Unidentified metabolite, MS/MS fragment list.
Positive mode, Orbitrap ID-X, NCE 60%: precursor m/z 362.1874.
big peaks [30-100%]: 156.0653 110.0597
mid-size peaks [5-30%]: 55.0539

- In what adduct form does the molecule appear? [M+H]+
- Give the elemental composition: C19H24FN3O3
- Structure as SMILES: CCCc1nc(C(=O)NCC(c2ccc(F)cc2)N2CCOCC2)co1
